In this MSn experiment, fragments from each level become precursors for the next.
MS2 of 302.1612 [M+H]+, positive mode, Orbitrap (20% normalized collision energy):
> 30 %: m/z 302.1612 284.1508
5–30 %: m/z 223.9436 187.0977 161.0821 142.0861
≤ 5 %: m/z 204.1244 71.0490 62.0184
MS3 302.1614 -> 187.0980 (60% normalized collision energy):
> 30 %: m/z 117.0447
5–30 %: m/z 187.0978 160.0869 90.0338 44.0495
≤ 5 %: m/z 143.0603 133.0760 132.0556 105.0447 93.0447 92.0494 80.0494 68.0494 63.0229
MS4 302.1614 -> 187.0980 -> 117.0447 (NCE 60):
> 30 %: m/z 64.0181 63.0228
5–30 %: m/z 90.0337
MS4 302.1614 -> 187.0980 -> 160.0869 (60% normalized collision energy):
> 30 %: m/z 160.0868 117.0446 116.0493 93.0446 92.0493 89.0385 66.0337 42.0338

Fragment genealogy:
C15H20N5O2+ -(C5H9NO2)-> C10H11N4+ -(CHN)-> C9H10N3+
1. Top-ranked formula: C15H19N5O2
2. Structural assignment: O=C(NCCNc1cc(-n2cccc2)ncn1)C1CCCO1
